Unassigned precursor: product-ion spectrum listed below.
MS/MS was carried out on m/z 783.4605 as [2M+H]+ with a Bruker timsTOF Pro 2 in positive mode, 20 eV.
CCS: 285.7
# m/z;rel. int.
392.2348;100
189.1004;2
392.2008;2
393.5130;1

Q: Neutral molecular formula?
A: C24H29N3O2
Q: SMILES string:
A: CCCn1c(C)c(C(=O)N2CCC(c3ccncc3)CC2)c2cc(OC)ccc21
